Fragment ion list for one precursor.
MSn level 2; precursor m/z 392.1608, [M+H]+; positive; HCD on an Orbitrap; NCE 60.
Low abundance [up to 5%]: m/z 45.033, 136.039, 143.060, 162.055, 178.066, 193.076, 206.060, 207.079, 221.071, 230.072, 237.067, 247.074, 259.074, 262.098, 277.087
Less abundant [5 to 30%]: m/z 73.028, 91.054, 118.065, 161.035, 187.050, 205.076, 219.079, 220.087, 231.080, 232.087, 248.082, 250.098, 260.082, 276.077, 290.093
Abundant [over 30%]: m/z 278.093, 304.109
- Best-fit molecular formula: C22H21N3O4
- Elucidated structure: C#Cc1cccc(Nc2ncnc3cc4c(cc23)OCCOCCOCCO4)c1
- Can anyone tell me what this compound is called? Icotinib
